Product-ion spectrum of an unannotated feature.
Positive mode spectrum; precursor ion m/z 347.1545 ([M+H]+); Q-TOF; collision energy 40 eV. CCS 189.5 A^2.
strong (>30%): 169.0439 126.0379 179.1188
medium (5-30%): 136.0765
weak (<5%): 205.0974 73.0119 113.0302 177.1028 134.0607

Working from [M+H]+: M = 347.1545 - 1.0073 = 346.1472 Da.
Mass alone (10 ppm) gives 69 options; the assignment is C17H22N4O2S, error +2.5 ppm, RDBE 9.
Formulas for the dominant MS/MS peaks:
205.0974 C11H13N2O2+, loss of C6H10N2S
179.1188 C10H15N2O+, loss of C7H8N2OS
169.0439 C7H9N2OS+, loss of C10H14N2O
136.0765 C8H10NO+, loss of C9H13N3OS
126.0379 C6H8NS+, loss of C11H15N3O2
With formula C17H22N4O2S, the structure that explains the spectrum is C(Cc1ncc(C)s1)NC(=O)N1CCN(c2ccccc2O)CC1.
